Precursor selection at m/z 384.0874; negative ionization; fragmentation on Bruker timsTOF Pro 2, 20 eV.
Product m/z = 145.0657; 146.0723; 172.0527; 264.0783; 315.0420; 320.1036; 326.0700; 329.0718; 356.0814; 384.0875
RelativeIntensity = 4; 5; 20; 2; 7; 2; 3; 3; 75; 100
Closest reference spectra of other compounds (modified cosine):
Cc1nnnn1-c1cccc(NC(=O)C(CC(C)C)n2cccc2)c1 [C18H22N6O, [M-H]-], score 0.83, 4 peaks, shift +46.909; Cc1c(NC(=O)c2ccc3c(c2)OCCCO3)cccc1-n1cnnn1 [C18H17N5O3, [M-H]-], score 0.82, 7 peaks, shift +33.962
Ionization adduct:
[M-H]-
Candidate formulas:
C18H16ClN5O3 (+1.3 ppm), C21H20FNOS2 (-6.1 ppm), C12H20F5NO5S (-9.2 ppm); 153 CHNOPSFCl formulas within 10 ppm
Give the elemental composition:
C18H16ClN5O3
Unsaturation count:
13
Report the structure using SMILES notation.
Cc1c(NC(=O)c2cc(Cl)c3c(c2)OCCCO3)cccc1-n1cnnn1
